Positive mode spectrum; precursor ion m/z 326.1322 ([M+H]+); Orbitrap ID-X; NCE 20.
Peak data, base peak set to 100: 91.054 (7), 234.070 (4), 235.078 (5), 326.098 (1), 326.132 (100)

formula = C18H19N3OS
groups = benzene ring, thiophene, pyrimidine
smiles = c1(NCc2ccccc2)nc2sc3c(c2c(=O)n1C)CCCC3
